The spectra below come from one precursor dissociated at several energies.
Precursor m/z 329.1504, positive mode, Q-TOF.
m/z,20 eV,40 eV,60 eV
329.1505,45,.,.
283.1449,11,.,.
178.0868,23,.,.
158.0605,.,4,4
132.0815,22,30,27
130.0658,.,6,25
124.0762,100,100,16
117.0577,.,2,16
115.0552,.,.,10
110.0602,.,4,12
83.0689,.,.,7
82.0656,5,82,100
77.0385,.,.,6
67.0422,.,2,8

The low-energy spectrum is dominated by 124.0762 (C7H10NO+), the high-energy spectrum by 82.0656 (C5H8N+).
{"adduct": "[M+H]+", "fragments": "283.1449 C17H19N2O2+, 178.0868 C10H12NO2+, 132.0815 C9H10N+, 130.0658 C9H8N+, 124.0762 C7H10NO+, 117.0577 C8H7N+, 115.0552 C9H7+, 110.0602 C6H8NO+", "formula": "C18H20N2O4", "smiles": "Cc1noc(C)c1C(C)C(=O)N1CCC(C(=O)O)c2ccccc21"}
